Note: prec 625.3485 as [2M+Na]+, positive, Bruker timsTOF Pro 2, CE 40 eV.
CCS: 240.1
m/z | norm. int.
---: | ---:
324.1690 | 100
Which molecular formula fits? C17H23N3O2. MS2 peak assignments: 324.1690 C17H23N3NaO2+.
